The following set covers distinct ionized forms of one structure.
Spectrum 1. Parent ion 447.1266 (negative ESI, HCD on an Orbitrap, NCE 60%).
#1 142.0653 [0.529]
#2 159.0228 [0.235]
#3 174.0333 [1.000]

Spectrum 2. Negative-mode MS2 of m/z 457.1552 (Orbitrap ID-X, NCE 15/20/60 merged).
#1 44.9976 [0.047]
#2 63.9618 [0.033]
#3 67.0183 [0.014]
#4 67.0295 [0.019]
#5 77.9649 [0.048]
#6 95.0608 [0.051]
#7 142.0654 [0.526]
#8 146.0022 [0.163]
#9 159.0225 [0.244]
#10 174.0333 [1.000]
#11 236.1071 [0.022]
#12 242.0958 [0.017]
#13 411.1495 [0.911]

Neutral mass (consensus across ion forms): 412.1572 from 447.1266 as [M+Cl]-, 412.1570 from 457.1552 as [M+HCOO]-
Formula: C21H24N4O3S
Fragments: from the [M+Cl]- precursor, 159.0228 C5H7N2O2S-
Name: 1-[(1-ETHYL-1H-IMIDAZOL-4-YL)SULFONYL]-N-(NAPHTHALEN-1-YL)PIPERIDINE-4-CARBOXAMIDE
Smiles: CCn1cnc(S(=O)(=O)N2CCC(C(=O)Nc3cccc4ccccc34)CC2)c1
